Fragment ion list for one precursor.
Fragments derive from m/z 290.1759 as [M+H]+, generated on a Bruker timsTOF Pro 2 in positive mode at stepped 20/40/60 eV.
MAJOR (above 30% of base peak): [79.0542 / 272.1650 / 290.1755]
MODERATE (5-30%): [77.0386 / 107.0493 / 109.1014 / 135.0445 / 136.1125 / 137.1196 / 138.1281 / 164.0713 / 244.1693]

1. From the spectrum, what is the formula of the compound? C17H23NO3
2. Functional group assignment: carboxylic acid, alcohol, tertiary amine, benzene ring, piperidine
3. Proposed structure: O=C(O)C(c1ccccc1)N1CCC2(O)CCCCC2C1
